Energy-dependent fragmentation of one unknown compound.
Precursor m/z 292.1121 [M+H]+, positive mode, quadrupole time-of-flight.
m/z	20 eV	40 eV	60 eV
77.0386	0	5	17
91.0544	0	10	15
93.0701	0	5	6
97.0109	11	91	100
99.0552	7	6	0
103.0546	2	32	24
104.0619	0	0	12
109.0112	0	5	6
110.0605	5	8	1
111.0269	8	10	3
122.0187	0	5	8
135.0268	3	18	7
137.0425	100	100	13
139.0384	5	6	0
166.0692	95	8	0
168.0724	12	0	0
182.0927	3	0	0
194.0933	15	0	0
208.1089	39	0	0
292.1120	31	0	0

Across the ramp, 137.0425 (C8H9S+) is the base peak at the low end and 97.0109 (C5H5S+) at the high end.
- Top-ranked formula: C14H17N3O2S
- Structure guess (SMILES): c1ccc(C2CCCN2CC(=O)Nc2cc(C)no2)s1
